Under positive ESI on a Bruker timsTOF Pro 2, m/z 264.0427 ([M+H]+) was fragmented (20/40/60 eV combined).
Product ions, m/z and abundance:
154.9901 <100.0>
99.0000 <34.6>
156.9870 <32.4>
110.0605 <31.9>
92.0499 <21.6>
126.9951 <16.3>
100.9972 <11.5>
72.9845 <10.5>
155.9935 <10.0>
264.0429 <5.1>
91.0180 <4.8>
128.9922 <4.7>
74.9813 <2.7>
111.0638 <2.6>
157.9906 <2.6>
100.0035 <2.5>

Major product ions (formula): 154.9901 C7H4ClO2+, 110.0605 C6H8NO+, 99.0000 C5H4Cl+
MolecularFormula: C13H10ClNO3
Resolved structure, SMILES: O=C(OCc1ccccn1)c1ccc(O)c(Cl)c1
